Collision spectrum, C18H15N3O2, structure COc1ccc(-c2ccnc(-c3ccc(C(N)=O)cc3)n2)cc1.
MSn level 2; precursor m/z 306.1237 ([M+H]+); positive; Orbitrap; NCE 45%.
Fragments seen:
(44.0130, 2)
(133.0647, 62)
(160.0756, 3)
(165.0547, 8)
(220.0998, 11)
(248.0946, 21)
(261.1026, 6)
(263.1177, 100)
(289.0979, 6)
(291.1009, 9)
(306.1244, 56)
